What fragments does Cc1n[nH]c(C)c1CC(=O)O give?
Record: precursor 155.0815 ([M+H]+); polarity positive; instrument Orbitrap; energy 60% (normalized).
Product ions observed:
<peaks>
41.0384   9
42.0337   58
52.0179   5
53.0258   5
54.0336   11
55.0540   3
56.0492   7
67.0412   3
68.0491   86
69.0443   10
69.0569   28
80.0491   3 "C5H6N+"
82.0647   6
83.0600   7 "C4H7N2+"
95.0236   14 "C4H3N2O+"
95.0601   8 "C5H7N2+"
109.0756   100 "C6H9N2+"
113.0342   9
</peaks>
